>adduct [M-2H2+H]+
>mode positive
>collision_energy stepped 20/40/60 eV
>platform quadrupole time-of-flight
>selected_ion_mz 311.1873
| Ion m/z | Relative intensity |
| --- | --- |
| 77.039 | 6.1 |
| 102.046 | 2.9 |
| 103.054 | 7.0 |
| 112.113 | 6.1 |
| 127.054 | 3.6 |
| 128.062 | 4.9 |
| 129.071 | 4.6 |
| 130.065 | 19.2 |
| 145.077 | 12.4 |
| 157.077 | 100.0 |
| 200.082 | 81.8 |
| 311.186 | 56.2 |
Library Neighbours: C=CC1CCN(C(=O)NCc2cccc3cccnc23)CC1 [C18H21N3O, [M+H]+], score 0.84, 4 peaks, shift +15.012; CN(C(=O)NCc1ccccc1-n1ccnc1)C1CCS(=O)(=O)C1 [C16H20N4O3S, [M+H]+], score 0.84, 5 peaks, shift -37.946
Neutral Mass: 314.2107
Candidate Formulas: C15H27FN4O2 (-1.5 ppm), C18H26N4O (+2.1 ppm), C18H34S2 (+3.6 ppm), C17H30O5 (+6.4 ppm), C11H23FN10 (+7.0 ppm); 13 CHNOPSFCl formulas within 10 ppm
Formula: C18H26N4O
Fragments: 157.077 C10H9N2+; 145.077 C9H9N2+; 130.065 C9H8N+; 103.054 C8H7+; 77.039 C6H5+
Smiles: CCn1nc(C)c(CN2CCN(c3ccccc3O)CC2)c1C
